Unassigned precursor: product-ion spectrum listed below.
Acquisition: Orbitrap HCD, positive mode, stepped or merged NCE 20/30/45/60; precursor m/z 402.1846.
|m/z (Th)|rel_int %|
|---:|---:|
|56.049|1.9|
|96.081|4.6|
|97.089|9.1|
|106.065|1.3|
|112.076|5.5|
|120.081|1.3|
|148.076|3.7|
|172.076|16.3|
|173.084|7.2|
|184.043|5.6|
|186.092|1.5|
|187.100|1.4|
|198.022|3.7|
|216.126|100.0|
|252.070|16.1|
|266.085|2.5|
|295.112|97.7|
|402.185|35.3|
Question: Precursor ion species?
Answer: [M+H]+
Question: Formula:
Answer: C21H27N3O3S
Question: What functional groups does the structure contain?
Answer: ketone, tertiary amine, aniline nitrogen, sulfonamide, benzene ring, pyridine, piperidine
Question: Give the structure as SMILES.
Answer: Cc1cccc(CCN2CCC(C(=O)c3ccc(NS(C)(=O)=O)cc3)CC2)n1
